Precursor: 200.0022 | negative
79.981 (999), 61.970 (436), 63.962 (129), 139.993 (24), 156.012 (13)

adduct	[M-H]-
formula	C7H7NO4S
fragments	79.981 H2NO2S-; 63.962 O2S-; 61.970 NOS-
class	Benzenesulfonamides
smiles	NS(=O)(=O)c1ccc(C(=O)O)cc1
name	4-Sulfamoylbenzoic acid
instrument	Orbitrap ID-X
collision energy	NCE 60
